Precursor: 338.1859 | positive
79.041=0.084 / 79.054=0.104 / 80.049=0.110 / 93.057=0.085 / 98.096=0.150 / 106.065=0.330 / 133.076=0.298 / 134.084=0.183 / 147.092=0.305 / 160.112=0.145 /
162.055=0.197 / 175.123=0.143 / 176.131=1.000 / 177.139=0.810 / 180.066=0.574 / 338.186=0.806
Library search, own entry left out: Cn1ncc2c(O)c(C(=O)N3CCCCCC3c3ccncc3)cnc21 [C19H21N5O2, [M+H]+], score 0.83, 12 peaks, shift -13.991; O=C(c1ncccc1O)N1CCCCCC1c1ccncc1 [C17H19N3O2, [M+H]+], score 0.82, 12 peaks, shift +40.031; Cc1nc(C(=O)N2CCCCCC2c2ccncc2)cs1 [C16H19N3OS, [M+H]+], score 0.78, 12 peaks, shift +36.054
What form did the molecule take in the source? [M+H]+
Which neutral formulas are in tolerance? C10H21F2N9O2 (0.0 ppm), C20H23N3O2 (-1.2 ppm), C15H26F3N3S (-3.9 ppm); 15 CHNOPSFCl formulas within 5 ppm
Formula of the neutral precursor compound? C20H23N3O2
Which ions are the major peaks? 177.139 C11H17N2+, 176.131 C11H16N2+, 162.055 C9H8NO2+, 147.092 C9H11N2+, 134.084 C8H10N2+, 133.076 C8H9N2+, 106.065 C7H8N+, 98.096 C6H12N+
Mass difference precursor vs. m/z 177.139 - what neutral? C9H7NO2
Detected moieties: amide, pyridine
Any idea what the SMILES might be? C1(c2ccc(C(=O)N3CCCCCC3c3ccncc3)c(=O)[nH]2)CC1
Instrument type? Orbitrap ID-X
Which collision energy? NCE 20/30/60 merged
